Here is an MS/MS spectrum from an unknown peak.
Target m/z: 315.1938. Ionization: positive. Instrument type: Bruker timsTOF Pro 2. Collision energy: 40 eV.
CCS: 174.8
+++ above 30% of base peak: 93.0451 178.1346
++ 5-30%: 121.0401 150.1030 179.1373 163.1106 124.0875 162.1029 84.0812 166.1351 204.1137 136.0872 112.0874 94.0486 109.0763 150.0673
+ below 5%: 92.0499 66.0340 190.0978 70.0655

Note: [M+H]+ assumed; M = 315.1938 - 1.0073 = 314.1865 Da.
22 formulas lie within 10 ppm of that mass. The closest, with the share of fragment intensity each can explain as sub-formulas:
C13H23FN6O2 -0.4 ppm, 97%
C14H27N4O2P -2.0 ppm, 93%
C16H22N6O +3.2 ppm, 94%
C15H26N2O5 +7.5 ppm, 85%
C13H26N6OS -7.5 ppm, 91%
Candidate C16H22N6O preferred (+3.2 ppm, RDBE 9); candidates such as C13H23FN6O2 achieve the same coverage only with more heteroatom kinds.
Assign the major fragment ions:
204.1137 C11H14N3O+, loss of C5H9N3
178.1346 C10H16N3+, loss of C6H7N3O
166.1351 C9H16N3+, loss of C7H7N3O
162.1029 C9H12N3+, loss of C7H11N3O
150.1030 C8H12N3+, loss of C8H11N3O
124.0875 C6H10N3+, loss of C10H13N3O
121.0401 C6H5N2O+, loss of C10H18N4
93.0451 C5H5N2+, loss of C11H18N4O
84.0812 C5H10N+, loss of C11H13N5O; tetrahydropyridinium (piperidine type)
Substructures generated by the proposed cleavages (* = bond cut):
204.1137 *C1CCCCN1C(=O)c1nccnc1C
178.1346 *CCCCC(*)c1n[nH]c(C(C)C)n1
166.1351 *CCCC(*)c1n[nH]c(C(C)C)n1
162.1029 *CCCC(*)c1n[nH]c(C(C)C)n1
With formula C16H22N6O, the structure that explains the spectrum is Cc1nccnc1C(=O)N1CCCCC1c1n[nH]c(C(C)C)n1.
